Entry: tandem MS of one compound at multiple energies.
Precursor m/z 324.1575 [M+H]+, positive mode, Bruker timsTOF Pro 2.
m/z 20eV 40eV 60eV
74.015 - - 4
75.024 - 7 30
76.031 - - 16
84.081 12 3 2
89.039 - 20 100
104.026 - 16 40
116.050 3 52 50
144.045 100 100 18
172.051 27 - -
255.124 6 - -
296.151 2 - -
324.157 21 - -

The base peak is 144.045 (C9H6NO+) when the collision energy is low and 89.039 (C7H5+) when it is high.
{"fragments": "172.051 C9H6N3O+; 144.045 C9H6NO+; 116.050 C8H6N+; 104.026 C5H2N3+; 89.039 C7H5+; 84.081 C5H10N+; 76.031 C6H4+; 75.024 C6H3+", "formula": "C16H17N7O", "smiles": "O=C(c1ccc(-n2ccnn2)cc1)N1CCCCC1c1nnc[nH]1"}
